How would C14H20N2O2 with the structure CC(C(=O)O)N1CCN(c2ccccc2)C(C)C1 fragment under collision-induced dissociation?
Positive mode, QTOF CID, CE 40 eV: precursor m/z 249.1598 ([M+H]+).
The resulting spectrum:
# Intense (30-100%)
118.0654 [C8H8N+] 120.0811 [C8H10N+] 134.0969 [C9H12N+] 188.1311 [C12H16N2+]
# Moderate (5-30%)
77.0391 [C6H5+] 84.0812 [C5H10N+] 91.0548 [C7H7+] 92.0502 [C6H6N+] 93.0581 [C6H7N+] 103.0546 [C8H7+] 104.0498 [C7H6N+] 106.0659 [C7H8N+] 132.0812 [C9H10N+] 159.0920 [C10H11N2+] 173.1082 [C11H13N2+] 174.1154 [C11H14N2+]
# Faint (0-5%)
79.0546 [C6H7+] 93.0704 [C7H9+] 161.1076 [C10H13N2+] 203.1542 [C13H19N2+]
Collision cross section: 155.3
